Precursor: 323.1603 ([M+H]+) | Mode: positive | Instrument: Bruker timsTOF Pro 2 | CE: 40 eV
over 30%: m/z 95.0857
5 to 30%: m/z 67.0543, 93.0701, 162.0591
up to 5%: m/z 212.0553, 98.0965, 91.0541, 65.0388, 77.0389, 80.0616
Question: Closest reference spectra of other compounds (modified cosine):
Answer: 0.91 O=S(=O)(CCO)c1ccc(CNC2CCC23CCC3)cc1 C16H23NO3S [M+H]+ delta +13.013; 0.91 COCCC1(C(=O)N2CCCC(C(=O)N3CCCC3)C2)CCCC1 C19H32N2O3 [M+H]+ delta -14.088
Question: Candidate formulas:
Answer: C14H24F2N2O2S (+1.1 ppm), C19H27ClS (+2.6 ppm), C9H20ClFN10 (-4.6 ppm), C15H27ClO5 (-5.2 ppm), C14H19FN6O2 (-7.2 ppm); 38 CHNOPSFCl formulas within 10 ppm
Question: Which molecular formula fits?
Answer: C14H24F2N2O2S
Question: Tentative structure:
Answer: C1CC2CC(C2)C1NCC1CCN(S(=O)(=O)C(F)F)CC1
